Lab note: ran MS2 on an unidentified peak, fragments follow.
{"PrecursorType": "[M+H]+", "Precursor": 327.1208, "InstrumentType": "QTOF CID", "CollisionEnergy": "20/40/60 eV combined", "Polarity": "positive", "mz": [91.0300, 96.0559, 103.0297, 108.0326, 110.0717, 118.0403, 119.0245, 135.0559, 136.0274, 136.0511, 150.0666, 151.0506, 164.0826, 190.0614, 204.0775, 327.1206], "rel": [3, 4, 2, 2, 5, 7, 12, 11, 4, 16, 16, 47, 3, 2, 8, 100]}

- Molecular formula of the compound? C15H14N6O3
- Best-matching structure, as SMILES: COc1cc(-c2noc(C3CC(=O)N(c4cn[nH]c4)C3)n2)ccn1
